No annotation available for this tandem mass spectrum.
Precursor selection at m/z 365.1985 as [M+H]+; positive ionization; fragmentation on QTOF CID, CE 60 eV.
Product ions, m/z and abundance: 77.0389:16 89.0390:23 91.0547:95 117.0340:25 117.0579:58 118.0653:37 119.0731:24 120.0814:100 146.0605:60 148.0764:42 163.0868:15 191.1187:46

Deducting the [M+H]+ adduct from the precursor gives 365.1985 - 1.0073 = 364.1912 Da.
Accurate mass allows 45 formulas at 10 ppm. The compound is C21H24N4O2 (+3.6 ppm, 12 rings plus double bonds).
Reading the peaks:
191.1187 C11H15N2O+, loss of C10H10N2O
146.0605 C9H8NO+, loss of C12H17N3O
120.0814 C8H10N+, loss of C13H15N3O2
117.0579 C8H7N+, loss of C13H18N3O2
91.0547 C7H7+, loss of C14H18N4O2; benzyl/tropylium
Fragment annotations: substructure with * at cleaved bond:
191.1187 *CNc1ccc(C(=O)NCC)cc1C
120.0814 *CNc1ccc(*)cc1C
117.0579 *CNc1ccc(*)cc1C
We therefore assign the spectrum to CCNC(=O)c1ccc(NCc2nc(-c3ccc(CC)cc3)no2)c(C)c1, a compound of formula C21H24N4O2.
